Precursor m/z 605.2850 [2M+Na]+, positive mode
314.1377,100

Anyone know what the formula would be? C16H21NO4. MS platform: Bruker timsTOF Pro 2. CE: 20 eV. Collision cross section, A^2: 224.3.
